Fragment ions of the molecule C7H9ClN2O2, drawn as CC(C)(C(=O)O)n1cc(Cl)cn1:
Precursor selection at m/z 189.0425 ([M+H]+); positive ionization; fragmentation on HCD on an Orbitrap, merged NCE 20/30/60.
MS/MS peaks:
mz,intensity
41.0384,2
42.0337,3
45.0333,3
59.0489,16
75.9945,20
87.0437,4
103.0054,68
143.0368,100
189.0425,34
